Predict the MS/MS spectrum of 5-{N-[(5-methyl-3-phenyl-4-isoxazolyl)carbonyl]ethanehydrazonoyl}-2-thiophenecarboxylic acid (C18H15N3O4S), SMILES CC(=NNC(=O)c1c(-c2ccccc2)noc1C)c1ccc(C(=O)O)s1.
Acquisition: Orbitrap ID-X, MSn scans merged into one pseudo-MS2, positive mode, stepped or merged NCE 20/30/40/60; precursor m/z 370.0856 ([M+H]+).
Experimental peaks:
abundant: 77.039 144.044 168.012
less abundant: 51.023 95.049 116.050 176.082 186.055
